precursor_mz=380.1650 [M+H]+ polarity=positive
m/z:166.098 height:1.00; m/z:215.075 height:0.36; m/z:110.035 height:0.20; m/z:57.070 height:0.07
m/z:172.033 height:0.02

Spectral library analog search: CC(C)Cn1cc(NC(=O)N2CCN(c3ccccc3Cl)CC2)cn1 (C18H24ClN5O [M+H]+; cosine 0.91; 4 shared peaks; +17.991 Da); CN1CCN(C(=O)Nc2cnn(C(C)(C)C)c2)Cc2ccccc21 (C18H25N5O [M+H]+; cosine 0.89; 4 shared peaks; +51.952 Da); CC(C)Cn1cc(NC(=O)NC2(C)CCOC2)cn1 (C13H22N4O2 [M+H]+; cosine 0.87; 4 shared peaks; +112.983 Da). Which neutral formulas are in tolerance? C18H23ClFN5O (+0.5 ppm), C10H21F4N7O4 (-3.7 ppm), C13H23ClF5N5 (+4.0 ppm); 41 CHNOPSFCl formulas within 5 ppm. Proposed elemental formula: C18H23ClFN5O. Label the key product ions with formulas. 215.075 C10H13ClFN2+, 166.098 C8H12N3O+, 110.035 C4H4N3O+, 57.070 C4H9+. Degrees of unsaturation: 9. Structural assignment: O=C(Nc1cnn(CC(C)C)c1)N1CCN(c2ccc(F)cc2Cl)CC1. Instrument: Orbitrap ID-X. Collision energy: NCE 30%.
